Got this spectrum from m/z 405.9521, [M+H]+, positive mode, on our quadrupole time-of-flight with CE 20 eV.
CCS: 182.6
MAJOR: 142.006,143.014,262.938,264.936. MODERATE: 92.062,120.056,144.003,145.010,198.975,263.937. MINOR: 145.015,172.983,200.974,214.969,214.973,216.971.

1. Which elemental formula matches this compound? C14H13BrClNO4S
2. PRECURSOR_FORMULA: C14H14BrClNO4S+
3. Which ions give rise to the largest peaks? 262.938 C8H8BrO3S+; 198.975 C8H8BrO+; 142.006 C6H5ClNO+; 92.062 C7H8+
4. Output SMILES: COc1cc(C)c(Br)cc1S(=O)(=O)Nc1cc(Cl)ccc1O
